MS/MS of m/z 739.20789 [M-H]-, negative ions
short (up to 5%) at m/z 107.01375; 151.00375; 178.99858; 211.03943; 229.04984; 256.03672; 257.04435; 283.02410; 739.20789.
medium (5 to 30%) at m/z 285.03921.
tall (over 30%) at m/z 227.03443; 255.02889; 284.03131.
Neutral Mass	740.2164
Formula	C33H40O19
Fragments	285.03921 C15H9O6-; 284.03131 C15H8O6-; 255.02889 C14H7O5-
Diagnostic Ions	151.00375 = flavonoid A-ring RDA ion (1,3A-)
Class	Flavonoids / Flavonoid glycosides
Np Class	Shikimates and Phenylpropanoids; Flavonoids; Flavonols
Name	Clitorin
Smiles	CC1OC(OCC2OC(Oc3c(-c4ccc(O)cc4)oc4cc(O)cc(O)c4c3=O)C(OC3OC(C)C(O)C(O)C3O)C(O)C2O)C(O)C(O)C1O
Instrument	Orbitrap ID-X
Collision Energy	stepped or merged NCE 20/45/60
